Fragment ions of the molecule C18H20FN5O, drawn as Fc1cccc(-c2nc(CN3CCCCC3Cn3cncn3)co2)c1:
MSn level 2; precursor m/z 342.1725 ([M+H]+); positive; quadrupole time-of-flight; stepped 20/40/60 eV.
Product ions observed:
(101.0390,175); (121.0453,999); (148.0563,385); (176.0512,334); (273.1405,814); (342.1727,275)
